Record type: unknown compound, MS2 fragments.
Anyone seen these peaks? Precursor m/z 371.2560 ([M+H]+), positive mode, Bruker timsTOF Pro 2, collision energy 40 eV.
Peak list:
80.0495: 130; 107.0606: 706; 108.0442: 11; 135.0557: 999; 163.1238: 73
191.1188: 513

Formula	C20H30N6O
Name	1-[1-(butan-2-yl)-5-cyclopropyl-1H-pyrazole-4-carbonyl]-4-(5-ethyl-1H-1,2,4-triazol-3-yl)piperidine
Smiles	CCc1nc(C2CCN(C(=O)c3cnn(C(C)CC)c3C3CC3)CC2)n[nH]1
